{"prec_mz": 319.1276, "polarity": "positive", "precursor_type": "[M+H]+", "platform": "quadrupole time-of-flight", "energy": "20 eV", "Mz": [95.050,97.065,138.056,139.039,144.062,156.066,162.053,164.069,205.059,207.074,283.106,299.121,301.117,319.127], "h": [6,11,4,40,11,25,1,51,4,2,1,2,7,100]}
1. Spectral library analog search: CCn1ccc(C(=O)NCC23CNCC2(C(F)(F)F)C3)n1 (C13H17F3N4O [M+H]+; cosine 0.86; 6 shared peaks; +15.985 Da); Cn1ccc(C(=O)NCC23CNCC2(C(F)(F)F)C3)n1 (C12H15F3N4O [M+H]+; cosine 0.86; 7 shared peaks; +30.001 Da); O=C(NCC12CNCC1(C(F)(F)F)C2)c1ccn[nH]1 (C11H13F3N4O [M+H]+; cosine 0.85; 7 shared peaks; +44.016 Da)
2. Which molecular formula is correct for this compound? C14H17F3N2O3
3. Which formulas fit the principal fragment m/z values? 164.069 C7H9F3N+, 156.066 C7H10NO3+, 139.039 C7H7O3+
4. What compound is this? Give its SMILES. Cc1cc(CO)oc1C(=O)NCC12CNCC1(C(F)(F)F)C2
